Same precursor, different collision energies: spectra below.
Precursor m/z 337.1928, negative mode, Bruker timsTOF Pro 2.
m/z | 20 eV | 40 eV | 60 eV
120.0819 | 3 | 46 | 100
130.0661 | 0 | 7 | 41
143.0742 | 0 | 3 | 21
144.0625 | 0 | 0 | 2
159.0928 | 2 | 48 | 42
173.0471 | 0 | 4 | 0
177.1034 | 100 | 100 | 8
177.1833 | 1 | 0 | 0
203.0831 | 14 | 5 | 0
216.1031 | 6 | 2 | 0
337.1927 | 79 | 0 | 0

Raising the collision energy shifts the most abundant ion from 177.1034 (C10H13N2O-) to 120.0819 (C8H10N-).
adduct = [M-H]-
fragments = 203.0831 C11H11N2O2-, 177.1034 C10H13N2O-, 159.0928 C10H11N2-, 143.0742 C10H9N-, 130.0661 C9H8N-, 120.0819 C8H10N-
formula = C21H26N2O2
smiles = CCCC(C(=O)NCC(=O)Nc1c(C)cccc1C)c1ccccc1
